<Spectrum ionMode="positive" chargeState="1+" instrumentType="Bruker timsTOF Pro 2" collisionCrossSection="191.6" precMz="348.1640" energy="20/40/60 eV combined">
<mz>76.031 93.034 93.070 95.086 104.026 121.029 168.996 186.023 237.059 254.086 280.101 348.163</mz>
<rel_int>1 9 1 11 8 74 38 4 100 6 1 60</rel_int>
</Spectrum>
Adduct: [M+H]+
Formula: C19H25NO3S
Smiles: N(CC1(C2CC2)CC1)C(=O)c1ccc(S(=O)(=O)C2CCCC2)cc1
Name: N-({[1,1'-bi(cyclopropane)]-1-yl}methyl)-4-(cyclopentanesulfonyl)benzamide
